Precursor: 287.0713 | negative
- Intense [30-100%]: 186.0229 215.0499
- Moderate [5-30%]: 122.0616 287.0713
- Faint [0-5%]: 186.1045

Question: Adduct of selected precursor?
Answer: [M-H]-
Question: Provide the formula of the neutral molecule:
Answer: C11H16N2O5S
Question: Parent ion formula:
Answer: C11H15N2O5S-
Question: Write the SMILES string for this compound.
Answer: C(=O)(O)C(C)N(C)S(=O)(=O)c1ccc(OCC)nc1
Question: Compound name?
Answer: 2-(N-methyl-6-ethoxypyridine-3-sulfonamido)propanoic acid
Question: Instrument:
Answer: Bruker timsTOF Pro 2
Question: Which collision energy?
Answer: 20 eV
Question: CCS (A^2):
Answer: 166.7
